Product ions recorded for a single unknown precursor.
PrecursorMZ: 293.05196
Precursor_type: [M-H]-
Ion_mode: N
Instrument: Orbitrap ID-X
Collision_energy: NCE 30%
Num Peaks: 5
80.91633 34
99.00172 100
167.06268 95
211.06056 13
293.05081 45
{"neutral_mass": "294.0594", "precursor_ion": "C14H14ClN2OS-", "formula": "C14H15ClN2OS", "smiles": "CC(C)C(C(=O)Nc1nccs1)c1ccc(Cl)cc1", "name": "4-CMTB"}
